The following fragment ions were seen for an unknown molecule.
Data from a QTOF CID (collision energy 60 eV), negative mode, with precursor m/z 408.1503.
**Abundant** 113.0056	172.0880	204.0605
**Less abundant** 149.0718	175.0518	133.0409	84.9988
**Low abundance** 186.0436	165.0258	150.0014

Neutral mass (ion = [M-H]-): 408.1503 + 1.0073 = 409.1576 Da.
137 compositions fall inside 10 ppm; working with C21H23N5O2S (+0.8 ppm; RDBE 13).
Annotated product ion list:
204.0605 C10H10N3S-, loss of C11H12N2O2
175.0518 C9H7N2O2-, loss of C12H15N3S
172.0880 C10H10N3-, loss of C11H12N2O2S
149.0718 C8H9N2O-, loss of C13H13N3OS
133.0409 C7H5N2O-, loss of C14H17N3OS
Answer: 2-[(4-benzyl-5-methyl-4H-1,2,4-triazol-3-yl)sulfanyl]-N-(4-acetamidophenyl)propanamide; C21H23N5O2S; CC(=O)Nc1ccc(NC(=O)C(C)Sc2nnc(C)n2Cc2ccccc2)cc1
